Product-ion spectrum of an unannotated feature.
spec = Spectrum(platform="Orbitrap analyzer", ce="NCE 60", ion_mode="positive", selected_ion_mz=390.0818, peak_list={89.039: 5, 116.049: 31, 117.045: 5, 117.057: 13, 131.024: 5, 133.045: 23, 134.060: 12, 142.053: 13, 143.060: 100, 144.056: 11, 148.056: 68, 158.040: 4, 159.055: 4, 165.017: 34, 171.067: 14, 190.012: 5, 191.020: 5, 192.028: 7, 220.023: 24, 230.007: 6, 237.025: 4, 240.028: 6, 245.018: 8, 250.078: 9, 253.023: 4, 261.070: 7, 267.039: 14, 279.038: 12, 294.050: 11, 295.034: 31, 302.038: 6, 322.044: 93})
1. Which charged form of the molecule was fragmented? [M+H]+
2. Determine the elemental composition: C20H12FN5OS
3. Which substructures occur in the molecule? benzene ring, pyridine, thiophene, pyrazole, pyrimidine, aryl fluoride
4. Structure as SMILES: O=c1[nH]c(-c2ccnc(-n3cccn3)c2)nc2cc(-c3ccc(F)cc3)sc12
